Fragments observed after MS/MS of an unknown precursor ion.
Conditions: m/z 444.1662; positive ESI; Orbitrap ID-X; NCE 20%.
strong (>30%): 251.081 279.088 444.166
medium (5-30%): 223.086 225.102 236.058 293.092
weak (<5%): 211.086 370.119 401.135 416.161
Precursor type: [M+H]+
Which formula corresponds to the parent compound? C24H21N5O4
Structure, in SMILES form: CCOC(=O)c1cccc(NC(=O)c2nnn(-c3ccccc3OC)c2-c2ccccn2)c1
